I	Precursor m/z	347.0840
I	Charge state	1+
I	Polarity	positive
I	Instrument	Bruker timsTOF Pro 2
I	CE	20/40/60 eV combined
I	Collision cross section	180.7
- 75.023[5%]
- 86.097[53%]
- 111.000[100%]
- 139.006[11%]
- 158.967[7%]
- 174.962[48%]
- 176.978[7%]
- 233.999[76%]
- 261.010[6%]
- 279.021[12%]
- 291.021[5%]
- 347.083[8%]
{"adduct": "[M+H]+", "neutral_mass": "346.0754", "precursor_ion": "C14H20ClN2O4S+", "formula": "C14H19ClN2O4S", "rdbe": "6", "groups": "amide; alcohol; sulfonamide; benzene ring; aryl chloride", "smiles": "CC1(C)CC1NC(=O)C(CO)NS(=O)(=O)c1ccc(Cl)cc1"}
